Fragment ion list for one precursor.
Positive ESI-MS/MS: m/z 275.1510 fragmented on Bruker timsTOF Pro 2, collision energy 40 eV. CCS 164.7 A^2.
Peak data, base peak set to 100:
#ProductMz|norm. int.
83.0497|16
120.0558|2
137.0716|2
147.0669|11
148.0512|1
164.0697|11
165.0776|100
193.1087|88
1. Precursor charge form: [M+H]+
2. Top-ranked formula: C14H18N4O2
3. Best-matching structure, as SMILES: c1(NC(=O)C2CC2C)n[nH]c2cc(C)n(CC)c(=O)c12
